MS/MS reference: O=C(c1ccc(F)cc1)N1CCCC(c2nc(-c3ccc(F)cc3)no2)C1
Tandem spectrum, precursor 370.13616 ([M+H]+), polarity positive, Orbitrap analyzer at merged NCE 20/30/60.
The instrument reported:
(370.13609,11)[C20H18F2N3O2+]  (234.09271,13)  (206.09782,4)[C12H13FNO+]  (123.02395,100)[C7H4FO+]  (113.03955,8)
